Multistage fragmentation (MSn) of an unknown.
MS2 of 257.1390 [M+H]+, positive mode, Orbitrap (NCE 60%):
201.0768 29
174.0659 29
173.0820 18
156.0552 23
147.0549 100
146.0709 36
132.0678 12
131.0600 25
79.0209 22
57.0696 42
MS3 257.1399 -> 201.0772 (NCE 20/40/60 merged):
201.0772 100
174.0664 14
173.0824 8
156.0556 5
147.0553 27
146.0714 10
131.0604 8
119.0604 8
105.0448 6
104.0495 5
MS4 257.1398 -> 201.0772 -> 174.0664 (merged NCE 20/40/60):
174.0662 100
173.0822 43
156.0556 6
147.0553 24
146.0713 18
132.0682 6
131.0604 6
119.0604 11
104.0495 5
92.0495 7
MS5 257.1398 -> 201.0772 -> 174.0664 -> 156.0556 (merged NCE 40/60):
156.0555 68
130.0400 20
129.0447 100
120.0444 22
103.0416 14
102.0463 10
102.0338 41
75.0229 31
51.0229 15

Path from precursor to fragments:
C14H17N4O+ -(C4H8)-> C10H9N4O+ -(CHN)-> C9H8N3O+ -(H2O)-> C9H6N3+
Question: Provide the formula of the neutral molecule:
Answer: C14H16N4O
Question: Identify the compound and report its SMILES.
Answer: CC(C)(C)n1cc(-c2cccc3[nH]c(=O)[nH]c23)cn1
